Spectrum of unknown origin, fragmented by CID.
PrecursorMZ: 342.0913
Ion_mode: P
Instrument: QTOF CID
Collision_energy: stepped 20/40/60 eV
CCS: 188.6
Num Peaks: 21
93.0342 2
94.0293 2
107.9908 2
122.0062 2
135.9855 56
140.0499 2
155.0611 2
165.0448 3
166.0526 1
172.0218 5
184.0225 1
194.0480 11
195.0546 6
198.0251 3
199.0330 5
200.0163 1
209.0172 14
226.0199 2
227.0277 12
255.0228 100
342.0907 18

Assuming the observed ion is [M+H]+, M is 342.0913 - 1.0073 = 341.0840 Da.
Note: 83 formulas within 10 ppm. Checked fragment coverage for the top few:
C10H15N9OS2 -0.2 ppm, 86%
C11H14F3N3O6 +1.6 ppm, 96%
C17H15N3O3S +1.8 ppm, 100%
C13H19F3NO2PS +4.1 ppm, 88%
The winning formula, C17H15N3O3S, shows a +1.8 ppm deviation and RDBE 12.
Proposed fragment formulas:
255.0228 C13H7N2O2S+, loss of morpholine (C4H9NO)
227.0277 C12H7N2OS+, loss of C5H9NO2
209.0172 C12H5N2S+, loss of C5H11NO3
199.0330 C11H7N2S+, loss of C6H9NO3
172.0218 C10H6NS+, loss of C7H10N2O3
135.9855 C6H2NOS+, loss of C11H14N2O2
Substructure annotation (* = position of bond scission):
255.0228 *C(=O)c1cccc(NC(=O)c2ccc(C#N)s2)c1
227.0277 *c1cccc(NC(=O)c2ccc(C#N)s2)c1
135.9855 *C(=O)c1ccc(C#N)s1
In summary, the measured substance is N#Cc1ccc(C(=O)Nc2cccc(C(=O)N3CCOCC3)c2)s1, of composition C17H15N3O3S.
